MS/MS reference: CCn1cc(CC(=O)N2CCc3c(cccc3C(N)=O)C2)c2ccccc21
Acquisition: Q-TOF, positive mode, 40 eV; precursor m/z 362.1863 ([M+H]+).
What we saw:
ProductMz: 177.1035; 160.0765; 158.0971; 143.0736; 130.0661; 117.0708
Abund: 4; 5; 100; 2; 10; 8
Ion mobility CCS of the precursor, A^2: 192.3
